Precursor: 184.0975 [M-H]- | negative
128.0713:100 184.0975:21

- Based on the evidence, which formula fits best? C9H15NO3
- Rings/DBs: 3
- Predicted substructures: carboxylic acid; amide; piperidine
- Propose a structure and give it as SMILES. CCC(=O)N1CCCCC1C(=O)O
- Instrument: Orbitrap ID-X
- Collision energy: 20% (normalized)
